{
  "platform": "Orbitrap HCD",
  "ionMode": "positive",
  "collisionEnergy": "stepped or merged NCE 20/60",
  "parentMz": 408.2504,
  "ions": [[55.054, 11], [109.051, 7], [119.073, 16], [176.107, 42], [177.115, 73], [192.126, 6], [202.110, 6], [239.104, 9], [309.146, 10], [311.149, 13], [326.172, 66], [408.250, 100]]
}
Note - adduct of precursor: [M+H]+
Anyone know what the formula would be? C22H29N7O
Key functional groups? aniline nitrogen; benzene ring; morpholine; imidazole; pyrimidine
Structure, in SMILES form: c1cc(Nc2nc(NC3CCCCC3)c3[nH]cnc3n2)c(C)cc1N1CCOCC1
